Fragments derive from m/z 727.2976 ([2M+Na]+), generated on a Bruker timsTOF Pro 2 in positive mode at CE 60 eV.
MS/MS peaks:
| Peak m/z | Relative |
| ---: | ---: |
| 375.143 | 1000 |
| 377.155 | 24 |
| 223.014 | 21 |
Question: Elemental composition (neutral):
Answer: C19H20N4O3
Question: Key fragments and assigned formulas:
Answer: 375.143 C19H20N4NaO3+
Question: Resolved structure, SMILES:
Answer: CC(C)c1nnc(C2CN(C(=O)c3nccc4ccccc34)CCO2)o1
